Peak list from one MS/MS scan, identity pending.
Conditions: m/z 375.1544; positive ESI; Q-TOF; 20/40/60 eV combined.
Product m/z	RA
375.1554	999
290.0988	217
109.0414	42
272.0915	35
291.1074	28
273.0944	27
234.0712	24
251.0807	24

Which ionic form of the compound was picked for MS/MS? [M+Na]+
Molecular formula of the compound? C18H20N6O2
Proposed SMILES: CC(C)NC(=O)OC1CN(c2cc(-c3ccccc3)nc3ncnn23)C1
